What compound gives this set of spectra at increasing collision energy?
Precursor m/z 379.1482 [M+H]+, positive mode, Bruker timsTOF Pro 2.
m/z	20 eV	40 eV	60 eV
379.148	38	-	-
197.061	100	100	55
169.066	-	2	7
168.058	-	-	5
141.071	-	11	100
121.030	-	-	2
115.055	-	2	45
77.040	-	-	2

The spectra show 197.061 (C13H9O2+) as the strongest signal at low energy, with 141.071 (C11H9+) taking its place at high energy.
Formula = C22H22N2O2S
Smiles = Cc1cnc(C2CCN(C(=O)c3ccc(Oc4ccccc4)cc3)CC2)s1
